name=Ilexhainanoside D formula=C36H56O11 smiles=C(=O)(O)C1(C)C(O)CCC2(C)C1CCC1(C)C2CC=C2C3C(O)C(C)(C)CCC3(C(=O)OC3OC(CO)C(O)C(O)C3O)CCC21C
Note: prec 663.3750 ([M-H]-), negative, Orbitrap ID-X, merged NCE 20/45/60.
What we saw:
mz[59.0135]=0.40 mz[439.3205]=1.00 mz[501.3177]=0.45 mz[663.3736]=0.48
